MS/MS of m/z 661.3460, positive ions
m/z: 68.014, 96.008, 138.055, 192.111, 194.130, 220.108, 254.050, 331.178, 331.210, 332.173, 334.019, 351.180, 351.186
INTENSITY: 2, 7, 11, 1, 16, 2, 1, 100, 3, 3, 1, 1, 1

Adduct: [2M+H]+
Formula: C17H22N4O3
Fragments: 331.178 C17H23N4O3+, 194.130 C10H16N3O+, 138.055 C7H8NO2+, 96.008 C4H2NO2+
Smiles: Cc1noc(C23CCCC2CN(C(=O)c2conc2C(C)C)C3)n1
Instrument: Bruker timsTOF Pro 2
Collision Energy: stepped 20/40/60 eV
Ccs: 250.7
